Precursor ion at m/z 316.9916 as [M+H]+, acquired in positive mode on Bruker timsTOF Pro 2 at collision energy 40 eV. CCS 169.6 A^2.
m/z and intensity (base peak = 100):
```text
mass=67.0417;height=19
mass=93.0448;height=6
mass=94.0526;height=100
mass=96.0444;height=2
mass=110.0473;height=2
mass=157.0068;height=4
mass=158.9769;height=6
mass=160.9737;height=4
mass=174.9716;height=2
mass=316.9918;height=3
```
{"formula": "C12H10Cl2N2O2S", "smiles": "Cc1cc(S(=O)(=O)Nc2ccncc2)c(Cl)cc1Cl"}
